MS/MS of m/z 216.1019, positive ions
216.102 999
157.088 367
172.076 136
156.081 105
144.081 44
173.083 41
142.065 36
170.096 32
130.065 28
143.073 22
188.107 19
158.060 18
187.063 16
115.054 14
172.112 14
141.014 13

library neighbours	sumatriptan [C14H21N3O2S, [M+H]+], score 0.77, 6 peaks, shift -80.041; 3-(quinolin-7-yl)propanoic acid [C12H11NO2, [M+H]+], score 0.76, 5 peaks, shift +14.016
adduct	[M+H]+
formula	C13H13NO2
name	3-ethyl-2-methylquinoline-4-carboxylic acid
smiles	CCc1c(C)nc2ccccc2c1C(=O)O
instrument	Orbitrap ID-X
collision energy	merged NCE 20/60
